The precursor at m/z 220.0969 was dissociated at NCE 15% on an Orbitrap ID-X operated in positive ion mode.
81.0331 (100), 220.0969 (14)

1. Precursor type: [M+H]+
2. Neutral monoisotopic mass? 219.0895
3. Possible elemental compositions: C12H13NO3 (+0.4 ppm), C10H15F2NS (+1.4 ppm), C7H14ClN5O (+4.3 ppm), C9H14FNO4 (-4.9 ppm)
4. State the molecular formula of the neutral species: C12H13NO3
5. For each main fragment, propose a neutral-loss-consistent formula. 81.0331 C5H5O+
6. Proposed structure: Cc1cc(C(=O)O)c(C)n1Cc1ccco1
